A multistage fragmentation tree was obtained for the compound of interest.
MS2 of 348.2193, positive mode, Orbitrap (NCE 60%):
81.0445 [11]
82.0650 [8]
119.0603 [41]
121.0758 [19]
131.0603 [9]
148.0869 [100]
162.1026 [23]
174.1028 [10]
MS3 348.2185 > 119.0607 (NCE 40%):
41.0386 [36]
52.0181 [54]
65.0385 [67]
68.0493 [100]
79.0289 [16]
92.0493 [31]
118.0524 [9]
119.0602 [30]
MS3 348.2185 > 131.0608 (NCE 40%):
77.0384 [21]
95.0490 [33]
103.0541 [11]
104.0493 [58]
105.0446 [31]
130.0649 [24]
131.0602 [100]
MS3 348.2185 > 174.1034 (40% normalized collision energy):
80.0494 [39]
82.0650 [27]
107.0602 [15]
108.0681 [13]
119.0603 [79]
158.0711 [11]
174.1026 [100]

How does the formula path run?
C21H26N5+ -(C14H19N3)-> C7H7N2+
C21H26N5+ -(C13H19N3)-> C8H7N2+
C21H26N5+ -(C11H14N2)-> C10H12N3+
Adduct	[M+H]+
Formula	C21H25N5
Smiles	CC(C)(C)c1nc2ccccc2n1C1CN(c2ccnc(C3CC3)n2)C1
